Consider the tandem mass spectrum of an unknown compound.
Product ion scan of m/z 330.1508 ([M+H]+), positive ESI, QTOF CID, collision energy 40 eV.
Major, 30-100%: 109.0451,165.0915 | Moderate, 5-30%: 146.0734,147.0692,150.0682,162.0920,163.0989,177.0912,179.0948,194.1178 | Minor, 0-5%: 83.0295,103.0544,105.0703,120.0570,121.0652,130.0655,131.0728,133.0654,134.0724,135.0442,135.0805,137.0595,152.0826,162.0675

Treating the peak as [M+H]+ leaves a neutral of 330.1508 - 1.0073 = 329.1435 Da.
Mass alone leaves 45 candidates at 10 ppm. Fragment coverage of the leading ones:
C16H21F2NO4 -1.0 ppm, 100%
C19H20FNO3 +2.4 ppm, 100%
C12H17F2N7O2 +7.1 ppm, 100%
Fragment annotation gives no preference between C19H20FNO3 and C16H21F2NO4; C19H20FNO3 is the formula (+2.4 ppm, RDBE 10).
The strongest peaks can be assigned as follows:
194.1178 C11H16NO2+, loss of C8H5FO
177.0912 C11H13O2+, loss of C8H8FNO
165.0915 C10H13O2+, loss of C9H8FNO
163.0989 C10H13NO+, loss of C9H8FO2
135.0805 C9H11O+, loss of C10H10FNO2
134.0724 C9H10O+, loss of C10H11FNO2
131.0728 C9H9N+, loss of C10H12FO3
109.0451 C7H6F+, loss of C12H15NO3; fluorobenzyl
105.0703 C8H9+, loss of C11H12FNO3
Solution: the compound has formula C19H20FNO3 and SMILES c12cc(OC)c(OC)cc1CN(C(=O)Cc1ccc(F)cc1)CC2.
